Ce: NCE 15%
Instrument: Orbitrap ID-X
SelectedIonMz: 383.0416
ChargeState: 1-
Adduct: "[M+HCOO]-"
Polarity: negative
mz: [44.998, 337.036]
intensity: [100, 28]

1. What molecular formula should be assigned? C16H10ClF3N2O
2. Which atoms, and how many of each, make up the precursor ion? C17H11ClF3N2O3-
3. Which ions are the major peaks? 337.036 C16H9ClF3N2O-
4. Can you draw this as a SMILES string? O=C(c1nc(Cc2ccc(Cl)cc2)n2ccccc12)C(F)(F)F
